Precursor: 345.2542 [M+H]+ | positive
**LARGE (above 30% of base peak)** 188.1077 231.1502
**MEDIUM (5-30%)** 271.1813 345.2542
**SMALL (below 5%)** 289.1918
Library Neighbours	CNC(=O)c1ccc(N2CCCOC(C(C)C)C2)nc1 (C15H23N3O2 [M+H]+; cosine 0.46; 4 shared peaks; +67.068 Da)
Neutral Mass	344.2464
Formula	C21H32N2O2
Fragments	289.1918 C17H25N2O2+; 271.1813 C17H23N2O+; 231.1502 C14H19N2O+; 188.1077 C12H14NO+
Groups	lactam, secondary amine, benzene ring
Smiles	CC1(C)CC(NCc2ccc(CN3CCCC3=O)cc2)CC(C)(C)O1
Instrument	Bruker timsTOF Pro 2
Collision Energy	20 eV
Ccs	193.2
